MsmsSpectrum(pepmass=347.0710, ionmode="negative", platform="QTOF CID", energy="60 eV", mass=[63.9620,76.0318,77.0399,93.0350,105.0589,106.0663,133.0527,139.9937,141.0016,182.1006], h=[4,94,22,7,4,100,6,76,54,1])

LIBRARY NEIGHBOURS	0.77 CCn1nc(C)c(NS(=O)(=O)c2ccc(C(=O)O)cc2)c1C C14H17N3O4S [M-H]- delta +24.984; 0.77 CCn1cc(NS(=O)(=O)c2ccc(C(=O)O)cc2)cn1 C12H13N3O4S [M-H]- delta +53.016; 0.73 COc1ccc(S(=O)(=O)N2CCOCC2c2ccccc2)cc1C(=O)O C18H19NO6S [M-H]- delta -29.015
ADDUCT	[M-H]-
CANDIDATE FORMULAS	C13H18Cl2F4N2 (-0.1 ppm), C16H16N2O5S (+0.8 ppm), C11H19F2O8P (-0.8 ppm), C19H15F3OS (-3.7 ppm), C13H18Cl2N4O3 (+7.7 ppm); 113 CHNOPSFCl formulas within 10 ppm
FORMULA	C16H16N2O5S
PRECURSOR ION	C16H15N2O5S-
FRAGMENTS	139.9937 C6H4O2S-, 106.0663 C7H8N-, 76.0318 C6H4-
SMILES	CNC(=O)c1ccc(S(=O)(=O)Nc2cccc(CC(=O)O)c2)cc1
